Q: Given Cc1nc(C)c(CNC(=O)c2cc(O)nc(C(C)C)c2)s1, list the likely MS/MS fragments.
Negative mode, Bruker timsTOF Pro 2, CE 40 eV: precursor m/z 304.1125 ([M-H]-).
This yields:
70.997 (11.6); 94.030 (19.8) <C5H4NO->; 107.038 (8.6); 108.045 (8.7); 108.082 (10.0) <C7H10N->;
112.022 (5.0) <C5H6NS->; 120.045 (4.3) <C7H6NO->; 121.052 (5.5) <C7H7NO->; 134.061 (4.5) <C8H8NO->; 135.068 (11.3) <C8H9NO->;
136.077 (100.0) <C8H10NO->; 161.071 (6.8) <C9H9N2O->; 179.083 (13.8) <C9H11N2O2->; 191.082 (3.5) <C10H11N2O2->; 229.098 (4.1)
CCS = 186.9
